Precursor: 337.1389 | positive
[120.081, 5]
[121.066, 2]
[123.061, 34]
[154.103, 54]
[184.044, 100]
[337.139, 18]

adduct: [M+H]+
formula: C17H21FN2O2S
precursor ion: C17H22FN2O2S+
groups: tertiary amine, sulfonamide, benzene ring, aryl fluoride
smiles: Cc1ccc(F)cc1CN(C)C(C)c1ccc(S(N)(=O)=O)cc1
name: 4-(1-{[(5-fluoro-2-methylphenyl)methyl](methyl)amino}ethyl)benzene-1-sulfonamide
instrument: Bruker timsTOF Pro 2
collision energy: 20 eV
ccs: 182.3
